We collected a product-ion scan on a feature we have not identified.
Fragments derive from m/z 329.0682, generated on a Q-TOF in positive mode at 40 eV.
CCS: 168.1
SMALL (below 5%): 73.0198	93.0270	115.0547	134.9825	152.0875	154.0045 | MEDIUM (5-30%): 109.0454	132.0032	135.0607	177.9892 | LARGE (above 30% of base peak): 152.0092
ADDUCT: [M+H]+
NEUTRAL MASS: 328.0606
FORMULA: C13H11F3N4OS
GROUPS: urea, benzene ring, aryl fluoride
SMILES: O=C(Nc1nnc(C(F)F)s1)NC1CC1c1ccc(F)cc1
